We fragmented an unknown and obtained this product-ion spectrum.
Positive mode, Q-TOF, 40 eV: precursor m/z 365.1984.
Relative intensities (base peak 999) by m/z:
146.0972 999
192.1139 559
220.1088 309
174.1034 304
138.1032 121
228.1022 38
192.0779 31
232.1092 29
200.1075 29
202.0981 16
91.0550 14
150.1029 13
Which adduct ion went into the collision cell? [M+H]+
What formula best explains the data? C21H24N4O2
Which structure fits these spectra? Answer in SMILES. Cc1c(C2CC2)n[nH]c1NC(=O)C1CC(=O)N(c2ccc3c(c2)CCC3)C1
